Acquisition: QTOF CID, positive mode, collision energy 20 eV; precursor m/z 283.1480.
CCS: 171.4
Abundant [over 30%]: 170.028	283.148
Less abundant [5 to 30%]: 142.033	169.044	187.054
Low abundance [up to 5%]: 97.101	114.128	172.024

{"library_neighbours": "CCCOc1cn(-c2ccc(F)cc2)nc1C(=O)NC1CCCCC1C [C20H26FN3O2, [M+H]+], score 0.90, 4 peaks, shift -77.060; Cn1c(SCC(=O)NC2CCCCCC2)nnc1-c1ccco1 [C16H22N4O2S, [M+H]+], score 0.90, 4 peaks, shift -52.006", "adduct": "[M+H]+", "neutral_mass": "282.1402", "candidate_formulas": "C14H19F5 (+0.1 ppm), C14H22N2O2S (+1.9 ppm), C16H23ClO2 (+7.3 ppm), C15H23O3P (+7.9 ppm); 21 CHNOPSFCl formulas within 10 ppm", "formula": "C14H22N2O2S", "precursor_ion": "C14H23N2O2S+", "smiles": "Cc1nc(SCC(=O)NC2CCC(C)CC2)oc1C"}
